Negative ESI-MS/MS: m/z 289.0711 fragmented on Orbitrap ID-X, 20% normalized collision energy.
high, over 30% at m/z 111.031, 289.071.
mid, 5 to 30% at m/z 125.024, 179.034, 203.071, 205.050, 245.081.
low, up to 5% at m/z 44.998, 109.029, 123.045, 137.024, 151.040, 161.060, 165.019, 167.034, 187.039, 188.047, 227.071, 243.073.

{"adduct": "[M-H]-", "fragments": "245.081 C14H13O4-, 203.071 C12H11O3-, 179.034 C9H7O4-, 125.024 C6H5O3-, 109.029 C6H5O2-", "formula": "C15H14O6", "rdbe": "9", "class": "Phenylpropanoids and polyketides > Flavonoids > Flavans", "name": "(+)-catechin", "smiles": "Oc1cc(O)c2c(c1)OC(c1ccc(O)c(O)c1)C(O)C2", "reported_from": "Camellia sinensis, Vitis vinifera, among others"}
